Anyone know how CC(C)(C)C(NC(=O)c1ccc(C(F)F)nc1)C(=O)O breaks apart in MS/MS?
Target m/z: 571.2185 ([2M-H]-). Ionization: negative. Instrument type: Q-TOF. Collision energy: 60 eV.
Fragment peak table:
'128.0320','100'; '241.1158','51'; '221.1096','13'; '285.1056','12'; '108.0256','2'
CCS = 230.8
